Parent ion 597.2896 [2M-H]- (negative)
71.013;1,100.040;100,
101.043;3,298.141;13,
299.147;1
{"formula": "C13H21N3O5", "fragments": "298.141 C13H20N3O5-, 100.040 C4H6NO2-", "rdbe": "5", "smiles": "C1CC(NC(=O)N2CC(C(=O)O)C2)CCN1C(=O)OCC", "instrument": "Bruker timsTOF Pro 2", "collision_energy": "40 eV", "ccs": "248.2"}
